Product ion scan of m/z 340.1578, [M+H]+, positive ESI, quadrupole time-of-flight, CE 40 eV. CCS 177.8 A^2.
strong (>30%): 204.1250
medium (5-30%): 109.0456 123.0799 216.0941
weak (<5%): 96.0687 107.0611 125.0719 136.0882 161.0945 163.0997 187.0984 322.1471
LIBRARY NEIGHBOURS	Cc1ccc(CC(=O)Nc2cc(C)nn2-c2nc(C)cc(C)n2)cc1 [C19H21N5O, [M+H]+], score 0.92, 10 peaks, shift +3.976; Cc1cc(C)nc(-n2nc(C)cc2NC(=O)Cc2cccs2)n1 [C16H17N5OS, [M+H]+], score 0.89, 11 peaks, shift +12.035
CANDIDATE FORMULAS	C15H27F2NOS2 (+0.9 ppm), C10H20ClF2N9 (+2.1 ppm), C18H18FN5O (+2.9 ppm), C11H26N5O3PS (+3.3 ppm); 41 CHNOPSFCl formulas within 10 ppm
FORMULA	C18H18FN5O
PRECURSOR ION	C18H19FN5O+
DIAGNOSTIC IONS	109.0456 = fluorobenzyl
SMILES	Cc1cc(C)nc(-n2nc(C)cc2NC(=O)Cc2cccc(F)c2)n1
